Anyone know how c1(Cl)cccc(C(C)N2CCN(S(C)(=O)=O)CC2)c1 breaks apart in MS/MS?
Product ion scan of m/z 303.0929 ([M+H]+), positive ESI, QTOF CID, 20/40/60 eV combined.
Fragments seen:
77.0397 131 C6H5+
85.0769 72 C4H9N2+
86.0847 29 C4H10N2+
87.0925 63 C4H11N2+
103.0553 505 C8H7+
139.0318 1000 C6H7N2S+
165.0697 548
303.0931 130 C13H20ClN2O2S+
Ion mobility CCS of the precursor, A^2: 165.9
